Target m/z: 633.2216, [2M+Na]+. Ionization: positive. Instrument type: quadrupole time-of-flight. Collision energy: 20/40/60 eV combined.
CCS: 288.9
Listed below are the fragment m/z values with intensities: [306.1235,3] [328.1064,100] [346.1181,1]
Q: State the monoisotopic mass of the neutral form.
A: 305.1164
Q: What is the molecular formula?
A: C18H15N3O2
